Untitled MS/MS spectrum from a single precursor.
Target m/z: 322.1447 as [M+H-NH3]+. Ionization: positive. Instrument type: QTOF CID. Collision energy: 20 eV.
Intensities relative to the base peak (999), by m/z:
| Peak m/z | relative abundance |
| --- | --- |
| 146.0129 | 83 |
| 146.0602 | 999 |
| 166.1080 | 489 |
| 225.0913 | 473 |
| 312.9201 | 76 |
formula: C20H22N2O3
smiles: CC(Oc1ccc(C(=O)N2CCCC2C(N)=O)cc1)c1ccccc1
